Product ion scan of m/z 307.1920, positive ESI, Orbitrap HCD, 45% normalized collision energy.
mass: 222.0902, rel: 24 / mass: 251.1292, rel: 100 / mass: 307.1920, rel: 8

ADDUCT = [M+H]+
CANDIDATE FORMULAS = C19H22N4 (+0.9 ppm), C9H20F2N10 (+2.2 ppm), C11H26N6O2S (+3.0 ppm); 7 CHNOPSFCl formulas within 5 ppm
FORMULA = C19H22N4
PRECURSOR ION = C19H23N4+
SMILES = CCCc1cc(NC(C)CC)n2c(nc3ccccc32)c1C#N
